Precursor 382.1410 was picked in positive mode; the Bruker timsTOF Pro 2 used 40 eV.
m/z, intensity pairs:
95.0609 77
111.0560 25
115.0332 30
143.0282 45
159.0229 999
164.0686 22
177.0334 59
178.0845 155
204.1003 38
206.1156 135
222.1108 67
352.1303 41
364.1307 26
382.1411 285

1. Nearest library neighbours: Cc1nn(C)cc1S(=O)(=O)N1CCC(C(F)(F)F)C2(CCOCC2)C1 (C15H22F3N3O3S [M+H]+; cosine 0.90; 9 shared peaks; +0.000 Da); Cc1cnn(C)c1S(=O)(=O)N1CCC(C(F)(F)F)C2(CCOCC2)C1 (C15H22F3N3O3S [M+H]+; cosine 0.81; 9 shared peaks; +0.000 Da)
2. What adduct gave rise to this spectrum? [M+H]+
3. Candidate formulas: C23H18F3NO (-0.9 ppm), C15H22F3N3O3S (+0.9 ppm), C20H20ClN5O (-5.0 ppm), C23H21F2NS (-6.7 ppm), C12H26ClF2N3O4S (+9.6 ppm); 112 CHNOPSFCl formulas within 10 ppm
4. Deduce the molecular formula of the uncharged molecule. C15H22F3N3O3S
5. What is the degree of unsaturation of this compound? 5
6. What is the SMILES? Cc1nc(S(=O)(=O)N2CCC(C(F)(F)F)C3(CCOCC3)C2)cn1C
